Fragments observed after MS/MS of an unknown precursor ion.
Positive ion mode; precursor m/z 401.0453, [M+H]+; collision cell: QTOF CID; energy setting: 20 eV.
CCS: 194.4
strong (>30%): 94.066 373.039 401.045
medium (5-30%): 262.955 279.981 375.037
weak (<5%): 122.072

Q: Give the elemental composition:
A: C16H12ClF3N4OS
Q: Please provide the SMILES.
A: O=C(NC1CCc2[nH]nnc2C1)c1sc2cc(C(F)(F)F)ccc2c1Cl
